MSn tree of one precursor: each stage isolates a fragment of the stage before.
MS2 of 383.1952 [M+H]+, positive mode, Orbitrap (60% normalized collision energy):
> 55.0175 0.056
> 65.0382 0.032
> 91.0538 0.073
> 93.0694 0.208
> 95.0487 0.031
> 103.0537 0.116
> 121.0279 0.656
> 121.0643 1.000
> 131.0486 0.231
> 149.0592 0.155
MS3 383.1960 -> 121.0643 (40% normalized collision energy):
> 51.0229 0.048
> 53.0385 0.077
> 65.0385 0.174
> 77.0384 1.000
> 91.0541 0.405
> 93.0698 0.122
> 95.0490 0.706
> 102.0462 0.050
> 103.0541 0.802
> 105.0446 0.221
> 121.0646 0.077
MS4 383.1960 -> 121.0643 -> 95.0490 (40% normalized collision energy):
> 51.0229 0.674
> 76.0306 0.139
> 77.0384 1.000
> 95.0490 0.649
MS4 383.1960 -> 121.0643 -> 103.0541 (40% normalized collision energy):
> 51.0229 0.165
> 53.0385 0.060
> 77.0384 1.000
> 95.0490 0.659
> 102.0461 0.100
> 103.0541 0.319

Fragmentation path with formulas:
C22H27N2O4+ -(C14H18N2O3)-> C8H9O+ -(C2H2)-> C6H7O+
C22H27N2O4+ -(C14H18N2O3)-> C8H9O+ -(H2O)-> C8H7+
formula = C22H26N2O4
smiles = CCOc1ccc(N2CC(CNC(=O)c3ccccc3OCC)CC2=O)cc1
